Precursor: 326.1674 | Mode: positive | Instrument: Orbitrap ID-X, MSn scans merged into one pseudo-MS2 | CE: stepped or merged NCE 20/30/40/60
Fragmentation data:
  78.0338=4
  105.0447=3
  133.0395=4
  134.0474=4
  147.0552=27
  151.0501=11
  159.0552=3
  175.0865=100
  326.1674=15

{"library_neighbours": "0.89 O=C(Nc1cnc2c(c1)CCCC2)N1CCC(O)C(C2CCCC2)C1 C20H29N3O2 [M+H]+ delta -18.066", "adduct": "[M+H]+", "formula": "C16H21F2N3O2", "precursor_ion": "C16H22F2N3O2+", "fragments": "175.0865 C10H11N2O+, 151.0501 C7H7N2O2+, 147.0552 C8H7N2O+", "smiles": "c1nc2c(cc1NC(=O)N1CCC(F)(F)C(CO)C1)CCCC2"}
